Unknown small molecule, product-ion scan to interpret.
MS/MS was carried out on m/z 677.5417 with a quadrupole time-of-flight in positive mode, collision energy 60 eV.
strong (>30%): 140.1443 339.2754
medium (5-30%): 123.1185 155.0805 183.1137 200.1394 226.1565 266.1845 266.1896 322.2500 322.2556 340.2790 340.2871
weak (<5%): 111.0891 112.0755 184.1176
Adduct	[2M+H]+
Neutral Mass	338.2682
Precursor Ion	C36H69N8O4+
Fragments	339.2754 C18H35N4O2+, 183.1137 C9H15N2O2+, 140.1443 C9H18N+
Formula	C18H34N4O2
Rdbe	4
Groups	amide; secondary amine; urea; piperidine
Smiles	CN(C)C(=O)N1CCC(C(=O)NC2CC(C)(C)NC(C)(C)C2)CC1
